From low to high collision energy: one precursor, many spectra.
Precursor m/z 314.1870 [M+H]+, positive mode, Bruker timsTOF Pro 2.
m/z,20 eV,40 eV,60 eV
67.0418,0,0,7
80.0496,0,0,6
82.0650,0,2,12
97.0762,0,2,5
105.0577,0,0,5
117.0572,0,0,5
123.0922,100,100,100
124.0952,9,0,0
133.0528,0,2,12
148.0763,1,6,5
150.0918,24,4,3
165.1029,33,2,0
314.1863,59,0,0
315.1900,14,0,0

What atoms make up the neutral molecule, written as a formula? C18H23N3O2. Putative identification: 3-(3,5-dimethyl-1H-pyrazol-4-yl)-1-(5-methoxy-2,3-dihydro-1H-indol-1-yl)butan-1-one. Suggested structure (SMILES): COc1ccc2c(c1)CCN2C(=O)CC(C)c1c(C)n[nH]c1C.
